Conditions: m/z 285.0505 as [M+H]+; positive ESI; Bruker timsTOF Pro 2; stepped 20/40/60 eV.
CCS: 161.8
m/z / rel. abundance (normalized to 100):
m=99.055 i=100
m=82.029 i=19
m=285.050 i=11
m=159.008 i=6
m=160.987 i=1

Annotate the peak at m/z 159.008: C7H5F2S+
Which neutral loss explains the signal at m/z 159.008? C5H6N2O2
Chemical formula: C12H10F2N2O2S
Count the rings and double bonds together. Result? 8
Output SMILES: Cc1cc(NC(=O)CSc2ccc(F)c(F)c2)on1
Best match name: 2-[(3,4-difluorophenyl)sulfanyl]-N-(3-methyl-1,2-oxazol-5-yl)acetamide
